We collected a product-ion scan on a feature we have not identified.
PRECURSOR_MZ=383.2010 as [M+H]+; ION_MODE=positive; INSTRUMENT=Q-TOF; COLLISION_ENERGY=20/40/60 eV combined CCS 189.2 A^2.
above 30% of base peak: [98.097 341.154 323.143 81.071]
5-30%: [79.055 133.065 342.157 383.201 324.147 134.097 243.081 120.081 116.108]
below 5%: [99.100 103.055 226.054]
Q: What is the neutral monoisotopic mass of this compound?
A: 382.1926
Q: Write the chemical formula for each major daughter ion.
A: 341.154 C16H25N2O4S+; 323.143 C16H23N2O3S+; 134.097 C9H12N+; 133.065 C9H9O+; 120.081 C8H10N+; 98.097 C6H12N+; 81.071 C6H9+; 79.055 C6H7+
Q: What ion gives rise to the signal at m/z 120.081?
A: C8H10N+
Q: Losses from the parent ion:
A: C3H6 (propene) to 341.154
Q: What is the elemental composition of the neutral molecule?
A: C19H30N2O4S
Q: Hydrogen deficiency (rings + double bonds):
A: 6
Q: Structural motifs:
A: amide; sulfonamide; benzene ring
Q: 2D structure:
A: C1(OC(C)C)CC(NC(=O)CCc2ccc(S(=O)(=O)NC)cc2)C1(C)C
